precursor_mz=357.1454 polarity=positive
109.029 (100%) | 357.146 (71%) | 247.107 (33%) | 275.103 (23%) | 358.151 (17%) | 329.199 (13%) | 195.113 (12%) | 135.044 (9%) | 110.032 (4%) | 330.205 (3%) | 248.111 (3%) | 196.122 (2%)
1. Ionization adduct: [M+H]+
2. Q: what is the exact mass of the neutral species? 356.1372
3. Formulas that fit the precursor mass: C19H20N2O5 (+2.5 ppm), C10H19F3N8OS (+7.5 ppm), C18H23F2O3P (+8.0 ppm); 77 CHNOPSFCl formulas within 10 ppm
4. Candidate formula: C19H20N2O5
5. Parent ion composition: C19H21N2O5+
6. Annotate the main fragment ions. 275.103 C14H15N2O4+, 247.107 C13H15N2O3+, 195.113 C10H15N2O2+, 135.044 C8H7O2+, 109.029 C6H5O2+
7. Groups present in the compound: amide; benzene ring; piperazine; furan
8. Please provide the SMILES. Cc1ccc(C(=O)N2CCN(C(=O)C3COc4ccccc4O3)CC2)o1
9. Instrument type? Bruker timsTOF Pro 2
10. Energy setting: 20 eV
11. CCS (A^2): 260.4
